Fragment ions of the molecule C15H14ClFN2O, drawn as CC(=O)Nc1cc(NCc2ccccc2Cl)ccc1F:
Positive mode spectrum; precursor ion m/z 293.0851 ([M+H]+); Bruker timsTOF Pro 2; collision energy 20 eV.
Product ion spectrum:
strong (>30%): 125.016
medium (5-30%): 168.070 251.075 293.085
weak (<5%): 181.078
CCS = 164.4
